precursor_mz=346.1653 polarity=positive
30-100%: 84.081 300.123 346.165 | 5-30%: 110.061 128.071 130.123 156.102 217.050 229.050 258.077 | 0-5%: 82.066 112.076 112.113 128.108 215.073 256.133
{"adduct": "[M+H]+", "candidate_formulas": "C19H23NO5 (+1.2 ppm), C20H19N5O (-2.7 ppm), C11H28ClN5O3S (-6.1 ppm), C23H23NS (+8.4 ppm); 50 CHNOPSFCl formulas within 10 ppm", "formula": "C19H23NO5", "fragments": "300.123 C17H18NO4+, 258.077 C14H12NO4+, 229.050 C13H9O4+, 217.050 C12H9O4+, 84.081 C5H10N+", "diagnostic_ions": "84.081 = tetrahydropyridinium (piperidine type)", "groups": "amide; methoxy; benzene ring; piperidine", "smiles": "CCOC1CCCN(C(=O)Cc2cc(=O)oc3cc(OC)ccc23)C1", "instrument": "Bruker timsTOF Pro 2", "collision_energy": "20 eV", "ccs": "182.5"}
